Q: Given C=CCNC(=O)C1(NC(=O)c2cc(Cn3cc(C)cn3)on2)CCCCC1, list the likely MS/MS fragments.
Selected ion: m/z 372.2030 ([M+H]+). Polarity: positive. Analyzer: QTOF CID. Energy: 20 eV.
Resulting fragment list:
(164.083 5) (177.103 9) (205.098 23) (269.139 2) (287.151 100) (315.145 19)
